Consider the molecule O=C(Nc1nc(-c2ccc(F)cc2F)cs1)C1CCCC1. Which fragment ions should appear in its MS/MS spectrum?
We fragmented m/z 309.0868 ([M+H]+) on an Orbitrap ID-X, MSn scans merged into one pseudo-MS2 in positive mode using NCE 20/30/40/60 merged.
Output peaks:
213.0293 100 C9H7F2N2S+
127.0352 51
171.0074 18
309.0866 15 C15H15F2N2OS+
69.0696 13 C5H9+
186.0183 8
142.0462 8
43.0291 5
107.0290 4
101.0196 3
57.0134 3
153.0383 3
